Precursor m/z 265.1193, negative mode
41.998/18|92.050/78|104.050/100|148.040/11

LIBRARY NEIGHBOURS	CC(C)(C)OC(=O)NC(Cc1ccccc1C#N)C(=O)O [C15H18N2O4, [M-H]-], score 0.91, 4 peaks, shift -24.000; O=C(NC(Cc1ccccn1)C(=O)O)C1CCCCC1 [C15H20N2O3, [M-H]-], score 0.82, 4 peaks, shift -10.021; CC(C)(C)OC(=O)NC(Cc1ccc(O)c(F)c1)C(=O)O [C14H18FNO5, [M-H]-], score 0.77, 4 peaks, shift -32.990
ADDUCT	[M-H]-
NEUTRAL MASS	266.1267
FORMULA	C13H18N2O4
DIAGNOSTIC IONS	41.998 = cyanate
SMILES	CC(C)(C)OC(=O)NC(Cc1ccncc1)C(=O)O
INSTRUMENT	Orbitrap ID-X
COLLISION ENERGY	60% (normalized)
